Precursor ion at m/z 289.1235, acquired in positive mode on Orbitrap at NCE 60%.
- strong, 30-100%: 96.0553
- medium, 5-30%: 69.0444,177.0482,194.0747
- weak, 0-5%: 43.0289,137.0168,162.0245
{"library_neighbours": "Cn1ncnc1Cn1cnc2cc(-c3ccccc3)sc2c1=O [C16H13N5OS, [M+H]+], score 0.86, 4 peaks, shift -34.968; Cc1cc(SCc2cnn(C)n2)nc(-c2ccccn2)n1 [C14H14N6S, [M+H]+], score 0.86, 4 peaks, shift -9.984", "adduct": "[M+H]+", "candidate_formulas": "C15H19F3S (+0.9 ppm), C7H15F3N6O3 (+1.6 ppm), C13H16N6S (+1.8 ppm); 19 CHNOPSFCl formulas within 5 ppm", "formula": "C13H16N6S", "precursor_ion": "C13H17N6S+", "fragments": "194.0747 C9H12N3S+; 177.0482 C9H9N2S+; 96.0553 C4H6N3+", "smiles": "CCc1cc2c(NCc3cnn(C)n3)nc(C)nc2s1"}
